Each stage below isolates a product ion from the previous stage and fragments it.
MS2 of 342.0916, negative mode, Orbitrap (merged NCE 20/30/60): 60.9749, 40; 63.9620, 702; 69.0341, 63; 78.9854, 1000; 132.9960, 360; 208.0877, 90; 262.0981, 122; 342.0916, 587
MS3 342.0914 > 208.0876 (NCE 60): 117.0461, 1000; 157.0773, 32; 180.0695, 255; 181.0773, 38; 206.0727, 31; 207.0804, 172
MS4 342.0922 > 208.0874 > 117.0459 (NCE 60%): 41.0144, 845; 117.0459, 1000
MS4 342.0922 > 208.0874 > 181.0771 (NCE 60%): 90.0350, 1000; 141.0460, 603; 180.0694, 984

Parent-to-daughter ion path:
C17H16N3O3S- -(C4H6O3S)-> C13H10N3- -(C6H5N)-> C7H5N2-
C17H16N3O3S- -(C4H6O3S)-> C13H10N3- -(CHN)-> C12H9N2-
1. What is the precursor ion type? [M-H]-
2. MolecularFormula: C17H17N3O3S
3. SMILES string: c1cccc2ncn(-c3ccc(NC(=O)CCS(C)(=O)=O)cc3)c12
